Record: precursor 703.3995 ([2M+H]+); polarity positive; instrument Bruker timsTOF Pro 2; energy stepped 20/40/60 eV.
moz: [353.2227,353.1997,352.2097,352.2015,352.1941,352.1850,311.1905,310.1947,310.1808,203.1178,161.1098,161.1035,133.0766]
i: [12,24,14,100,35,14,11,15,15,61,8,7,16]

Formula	C21H25N3O2
Fragments	352.2015 C21H26N3O2+; 203.1178 C12H15N2O+; 133.0766 C8H9N2+
Groups	amide; aniline nitrogen; benzene ring
Name	2-(5-acetyl-2,3,4,5-tetrahydro-1H-1,5-benzodiazepin-1-yl)-N-(3,4-dimethylphenyl)acetamide
Smiles	N1(CC(=O)Nc2ccc(C)c(C)c2)CCCN(C(C)=O)c2ccccc21
